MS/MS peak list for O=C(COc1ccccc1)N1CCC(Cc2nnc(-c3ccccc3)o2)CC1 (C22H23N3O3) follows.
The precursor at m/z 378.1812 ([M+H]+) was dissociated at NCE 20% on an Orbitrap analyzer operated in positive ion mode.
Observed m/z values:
data = {378.1808: 1.00, 360.1703: 0.03, 284.1396: 0.09, 256.1443: 0.12, 244.1445: 0.04, 82.0648: 0.06}
